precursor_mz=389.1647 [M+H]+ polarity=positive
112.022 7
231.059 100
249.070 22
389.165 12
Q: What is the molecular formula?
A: C19H24N4O3S
Q: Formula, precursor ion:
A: C19H25N4O3S+
Q: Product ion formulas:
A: 231.059 C12H11N2OS+, 112.022 C5H6NS+
Q: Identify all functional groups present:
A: amide; methoxy; aniline nitrogen; benzene ring; piperazine; thiazole
Q: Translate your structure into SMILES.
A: COCC(=O)N1CCN(C(=O)c2cccc(NCc3nc(C)cs3)c2)CC1
Q: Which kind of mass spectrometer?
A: Orbitrap ID-X
Q: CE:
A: NCE 20%
